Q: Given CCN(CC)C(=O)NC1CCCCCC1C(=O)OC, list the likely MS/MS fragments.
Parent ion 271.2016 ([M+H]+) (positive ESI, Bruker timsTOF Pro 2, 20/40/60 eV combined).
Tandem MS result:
Peak m/z = 72.045 74.097 95.086 100.076 123.081 239.176 271.203
INTENSITY = 7 3 6 47 8 100 13
